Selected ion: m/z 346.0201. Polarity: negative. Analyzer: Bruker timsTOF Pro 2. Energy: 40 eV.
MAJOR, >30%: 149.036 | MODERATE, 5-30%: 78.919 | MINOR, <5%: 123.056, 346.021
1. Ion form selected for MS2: [M-H]-
2. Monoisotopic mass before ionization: 347.0269
3. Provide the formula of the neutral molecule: C15H14BrN3O2
4. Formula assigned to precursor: C15H13BrN3O2-
5. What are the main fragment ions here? 149.036 C7H5N2O2-; 78.919 Br-
6. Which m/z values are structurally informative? 78.919 = bromide
7. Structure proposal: Cc1ccc(O)c(NC(=O)c2cc(Br)cnc2C2CC2)n1
